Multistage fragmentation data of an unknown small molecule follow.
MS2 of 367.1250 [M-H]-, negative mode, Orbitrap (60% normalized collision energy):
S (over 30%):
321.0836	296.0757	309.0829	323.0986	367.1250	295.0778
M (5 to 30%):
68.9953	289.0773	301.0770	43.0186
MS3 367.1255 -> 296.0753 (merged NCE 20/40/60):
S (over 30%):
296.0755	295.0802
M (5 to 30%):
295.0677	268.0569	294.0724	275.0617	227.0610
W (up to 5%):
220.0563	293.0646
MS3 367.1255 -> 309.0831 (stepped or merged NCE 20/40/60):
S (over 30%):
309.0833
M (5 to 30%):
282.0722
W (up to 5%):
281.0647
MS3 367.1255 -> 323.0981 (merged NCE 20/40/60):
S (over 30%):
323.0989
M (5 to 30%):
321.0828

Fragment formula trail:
C21H17F2N2O2- -(CH8FO2)-> C20H9FN2-
C21H17F2N2O2- -(C2H4O)-> C19H13F2N2O-
Formula	C21H18F2N2O2
Smiles	Oc1c(F)cc(-c2cnccc2-c2ccc(N3CCOCC3)cc2)cc1F
